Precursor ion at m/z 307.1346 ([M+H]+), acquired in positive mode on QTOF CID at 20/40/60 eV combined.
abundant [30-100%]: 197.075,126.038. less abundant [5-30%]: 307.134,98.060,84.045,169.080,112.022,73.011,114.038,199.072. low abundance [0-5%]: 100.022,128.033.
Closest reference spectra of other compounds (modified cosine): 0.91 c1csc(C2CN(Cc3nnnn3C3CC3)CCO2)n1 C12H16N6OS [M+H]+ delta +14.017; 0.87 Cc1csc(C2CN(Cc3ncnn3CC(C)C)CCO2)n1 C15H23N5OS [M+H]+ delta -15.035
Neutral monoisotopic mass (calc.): 306.1263
Best-fit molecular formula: C13H18N6OS
What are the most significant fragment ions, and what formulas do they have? 197.075 C9H13N2OS+, 169.080 C8H13N2S+, 126.038 C6H8NS+, 114.038 C5H8NS+, 112.022 C5H6NS+, 100.022 C4H6NS+, 98.060 C5H8NO+, 84.045 C4H6NO+
Predicted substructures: tertiary amine, morpholine, thiazole
Putative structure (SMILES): n1nc(CN2CCOC(c3nc(C)cs3)C2)n(C2CC2)n1
